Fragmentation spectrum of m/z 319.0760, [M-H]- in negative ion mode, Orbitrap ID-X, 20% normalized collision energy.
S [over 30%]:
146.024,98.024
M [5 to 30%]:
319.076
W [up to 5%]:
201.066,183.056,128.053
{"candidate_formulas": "C13H10F2N6O2 (-0.2 ppm), C15H16N2O4S (+0.6 ppm), C8H22ClN4O3PS (-1.9 ppm), C11H20F3O3PS (+3.1 ppm), C10H16F4N2O3S (+4.7 ppm); 43 CHNOPSFCl formulas within 5 ppm", "formula": "C15H16N2O4S", "smiles": "CC1(C)SC(CN2C(=O)c3ccccc3C2=O)NC1C(=O)O", "name": "2-[(1,3-dioxo-1,3-dihydro-2H-isoindol-2-yl)methyl]-5,5-dimethyl-1,3-thiazolidine-4-carboxylic acid"}
